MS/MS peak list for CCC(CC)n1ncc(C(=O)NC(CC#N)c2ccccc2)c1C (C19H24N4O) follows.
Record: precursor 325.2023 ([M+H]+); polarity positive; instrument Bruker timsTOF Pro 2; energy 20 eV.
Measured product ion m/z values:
Strong (> 30 %) at m/z 255.124, 325.203.
Medium (5–30 %) at m/z 109.040, 126.067, 130.066, 214.098.
Weak (≤ 5 %) at m/z 106.066, 148.076.
